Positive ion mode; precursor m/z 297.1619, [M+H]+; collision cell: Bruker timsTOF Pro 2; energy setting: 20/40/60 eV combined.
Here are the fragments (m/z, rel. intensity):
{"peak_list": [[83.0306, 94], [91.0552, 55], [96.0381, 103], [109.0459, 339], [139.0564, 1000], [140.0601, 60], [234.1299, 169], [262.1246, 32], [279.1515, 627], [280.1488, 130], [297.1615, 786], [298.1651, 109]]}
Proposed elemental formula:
C15H21FN2O3
Structural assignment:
O(C)c1ccc(F)c(CN2CCCC(O)(CC(N)=O)C2)c1
